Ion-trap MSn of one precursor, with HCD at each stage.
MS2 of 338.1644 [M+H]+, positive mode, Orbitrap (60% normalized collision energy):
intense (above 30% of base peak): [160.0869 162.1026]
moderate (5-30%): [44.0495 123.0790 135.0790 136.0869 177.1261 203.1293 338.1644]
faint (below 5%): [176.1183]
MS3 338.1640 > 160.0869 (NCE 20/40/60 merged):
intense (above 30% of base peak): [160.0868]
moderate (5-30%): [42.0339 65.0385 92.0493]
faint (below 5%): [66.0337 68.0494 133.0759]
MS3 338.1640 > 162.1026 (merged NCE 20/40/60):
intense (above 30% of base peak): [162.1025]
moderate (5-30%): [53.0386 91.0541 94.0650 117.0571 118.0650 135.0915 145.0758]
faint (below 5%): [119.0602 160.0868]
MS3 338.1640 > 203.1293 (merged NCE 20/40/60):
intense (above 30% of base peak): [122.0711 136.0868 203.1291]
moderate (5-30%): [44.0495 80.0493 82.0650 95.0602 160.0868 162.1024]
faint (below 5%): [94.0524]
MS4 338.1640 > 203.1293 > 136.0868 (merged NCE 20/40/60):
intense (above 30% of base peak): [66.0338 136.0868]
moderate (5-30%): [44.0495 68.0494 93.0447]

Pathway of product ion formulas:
C15H24N5O2S+ -(C6H14N2O2S)-> C9H10N3+
C15H24N5O2S+ -(C6H12N2O2S)-> C9H12N3+
C15H24N5O2S+ -(C4H9NO2S)-> C11H15N4+ -(C4H5N)-> C7H10N3+
{"formula": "C15H23N5O2S", "smiles": "Cc1cc(N2CC3CN(S(=O)(=O)N4CCCC4)CC3C2)ncn1"}
